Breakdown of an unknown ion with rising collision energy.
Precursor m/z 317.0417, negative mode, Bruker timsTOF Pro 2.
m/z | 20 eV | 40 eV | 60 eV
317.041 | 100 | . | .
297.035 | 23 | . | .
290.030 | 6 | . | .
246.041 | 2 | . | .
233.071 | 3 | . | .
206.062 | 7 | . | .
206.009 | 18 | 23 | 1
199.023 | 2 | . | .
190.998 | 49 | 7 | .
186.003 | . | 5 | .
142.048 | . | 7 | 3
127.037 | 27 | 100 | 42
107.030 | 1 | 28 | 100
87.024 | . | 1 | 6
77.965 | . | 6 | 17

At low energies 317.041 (C12H11F2N2O4S-) dominates the spectrum; 107.030 (C7H4F-) does so at high energies.
How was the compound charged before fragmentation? [M-H]-
Major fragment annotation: 297.035 C12H10FN2O4S-; 190.998 C7H5F2O2S-; 127.037 C7H5F2-; 107.030 C7H4F-; 77.965 NO2S-
Empirical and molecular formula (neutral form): C12H12F2N2O4S
Identify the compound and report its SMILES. Cc1cc(F)c(S(=O)(=O)NC2CCC(=O)NC2=O)cc1F
Name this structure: N-(2,6-dioxopiperidin-3-yl)-2,5-difluoro-4-methylbenzene-1-sulfonamide
